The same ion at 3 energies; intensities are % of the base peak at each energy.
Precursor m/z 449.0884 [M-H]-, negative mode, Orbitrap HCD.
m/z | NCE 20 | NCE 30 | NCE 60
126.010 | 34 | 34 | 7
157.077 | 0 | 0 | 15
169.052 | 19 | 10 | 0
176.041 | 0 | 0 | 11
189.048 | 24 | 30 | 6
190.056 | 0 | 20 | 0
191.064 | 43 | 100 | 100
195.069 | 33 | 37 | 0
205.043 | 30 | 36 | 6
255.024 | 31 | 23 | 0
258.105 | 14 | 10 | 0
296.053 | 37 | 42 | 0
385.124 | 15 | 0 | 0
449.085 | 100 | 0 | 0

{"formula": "C20H23ClN4O2S2", "smiles": "Cc1cc(-c2c(C)sc(C)c2S(=O)(=O)N2CCN(c3cccc(Cl)c3)CC2)n[nH]1", "name": "1-(3-CHLOROPHENYL)-4-{[2,5-DIMETHYL-4-(3-METHYL-1H-PYRAZOL-5-YL)THIOPHEN-3-YL]SULFONYL}PIPERAZINE"}
